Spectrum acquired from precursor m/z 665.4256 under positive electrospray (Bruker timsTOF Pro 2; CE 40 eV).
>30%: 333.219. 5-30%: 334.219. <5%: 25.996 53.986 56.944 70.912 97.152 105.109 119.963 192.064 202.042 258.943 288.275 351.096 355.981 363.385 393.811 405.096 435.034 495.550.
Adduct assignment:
[2M+H]+
Which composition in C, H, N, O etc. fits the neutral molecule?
C19H28N2O3
Can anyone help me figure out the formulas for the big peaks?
333.219 C19H29N2O3+
Any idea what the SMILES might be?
CCCC(C)(O)C(=O)NC1CCN(C(=O)c2ccc(C)cc2)CC1
